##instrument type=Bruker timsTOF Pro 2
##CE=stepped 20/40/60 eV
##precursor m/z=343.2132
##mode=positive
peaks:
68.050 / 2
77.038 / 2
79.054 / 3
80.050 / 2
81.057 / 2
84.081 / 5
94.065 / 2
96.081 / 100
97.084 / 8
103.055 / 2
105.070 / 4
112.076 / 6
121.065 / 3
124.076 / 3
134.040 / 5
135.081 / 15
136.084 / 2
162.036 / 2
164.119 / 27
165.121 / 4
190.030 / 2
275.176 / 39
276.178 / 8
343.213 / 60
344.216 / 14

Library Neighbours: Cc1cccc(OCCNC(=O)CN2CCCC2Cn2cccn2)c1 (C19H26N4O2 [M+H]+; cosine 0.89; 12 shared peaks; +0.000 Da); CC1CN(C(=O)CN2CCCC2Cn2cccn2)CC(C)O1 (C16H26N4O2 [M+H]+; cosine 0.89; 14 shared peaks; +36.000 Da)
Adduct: [M+H]+
Candidate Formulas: C11H28ClFN8O (+0.2 ppm), C19H26N4O2 (+1.0 ppm), C13H31ClN4O4 (+7.4 ppm), C15H32ClFN2O3 (-7.7 ppm); 33 CHNOPSFCl formulas within 10 ppm
Formula: C19H26N4O2
Smiles: COc1ccc(CCNC(=O)CN2CCCC2Cn2cccn2)cc1
Name: N-[2-(4-methoxyphenyl)ethyl]-2-{2-[(1H-pyrazol-1-yl)methyl]pyrrolidin-1-yl}acetamide
